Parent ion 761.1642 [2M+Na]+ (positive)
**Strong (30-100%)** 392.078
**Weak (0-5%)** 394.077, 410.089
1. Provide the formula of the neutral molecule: C19H16ClN3O3
2. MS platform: Bruker timsTOF Pro 2
3. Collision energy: 20 eV
4. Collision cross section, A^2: 270.6
